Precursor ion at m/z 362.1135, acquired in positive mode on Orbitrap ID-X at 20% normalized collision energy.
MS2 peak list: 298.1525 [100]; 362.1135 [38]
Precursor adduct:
[M+Na]+
Composition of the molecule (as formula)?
C15H21N3O4S
List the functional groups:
ester; methoxy; tertiary amine; aniline nitrogen; sulfonamide; benzene ring; piperidine
Write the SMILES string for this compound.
COC(=O)CN1CCC(N2c3ccccc3N(C)S2(=O)=O)CC1
